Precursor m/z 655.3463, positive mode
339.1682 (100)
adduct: [2M+Na]+
neutral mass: 316.1787
formula: C18H24N2O3
fragments: 339.1682 C18H24N2NaO3+
instrument: Bruker timsTOF Pro 2
collision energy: stepped 20/40/60 eV
ccs: 250.6
